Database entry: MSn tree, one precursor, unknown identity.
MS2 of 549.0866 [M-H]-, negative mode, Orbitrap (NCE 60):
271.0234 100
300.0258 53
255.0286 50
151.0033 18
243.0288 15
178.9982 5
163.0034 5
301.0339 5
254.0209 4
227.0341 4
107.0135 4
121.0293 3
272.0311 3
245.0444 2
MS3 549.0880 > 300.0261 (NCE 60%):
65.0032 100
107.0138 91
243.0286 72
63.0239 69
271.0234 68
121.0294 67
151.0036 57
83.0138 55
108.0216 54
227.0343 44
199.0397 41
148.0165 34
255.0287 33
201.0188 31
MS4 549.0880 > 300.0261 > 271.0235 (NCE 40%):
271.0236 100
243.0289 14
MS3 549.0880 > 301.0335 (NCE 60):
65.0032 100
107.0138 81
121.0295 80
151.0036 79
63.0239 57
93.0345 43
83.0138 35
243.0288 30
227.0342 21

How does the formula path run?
C24H21O15- -(C9H13O8)-> C15H8O7- -(CHO)-> C14H7O6-
C24H21O15- -(C9H12O8)-> C15H9O7-
Which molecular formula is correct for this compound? C24H22O15
Structure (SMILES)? O=C(O)CC(=O)OCC1OC(Oc2c(-c3ccc(O)c(O)c3)oc3cc(O)cc(O)c3c2=O)C(O)C(O)C1O
What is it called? Quercetin 3-O-malonylglucoside
Organism(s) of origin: Morus alba
